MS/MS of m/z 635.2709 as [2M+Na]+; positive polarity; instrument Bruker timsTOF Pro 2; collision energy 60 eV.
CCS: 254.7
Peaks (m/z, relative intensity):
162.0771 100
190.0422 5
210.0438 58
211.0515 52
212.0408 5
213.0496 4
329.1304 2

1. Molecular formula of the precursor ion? C32H44N4NaO4S2+
2. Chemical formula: C16H22N2O2S
3. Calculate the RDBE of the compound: 7
4. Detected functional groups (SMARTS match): benzene ring
5. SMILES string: CCC(c1ccccc1)S(=O)Cc1nnc(C(C)(C)C)o1
